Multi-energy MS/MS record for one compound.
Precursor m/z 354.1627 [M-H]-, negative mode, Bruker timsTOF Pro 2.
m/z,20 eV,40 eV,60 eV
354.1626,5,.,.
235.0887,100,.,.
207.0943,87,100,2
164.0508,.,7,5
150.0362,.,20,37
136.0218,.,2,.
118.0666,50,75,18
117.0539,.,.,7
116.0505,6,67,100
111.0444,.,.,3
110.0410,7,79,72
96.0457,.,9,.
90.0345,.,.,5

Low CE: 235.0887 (C12H12FN2O2-) most intense. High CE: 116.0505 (C8H6N-) most intense.
Formula	C20H22FN3O2
Smiles	C(=O)(CN(C)C(C)C(=O)N1CCc2ccccc21)Nc1cccc(F)c1
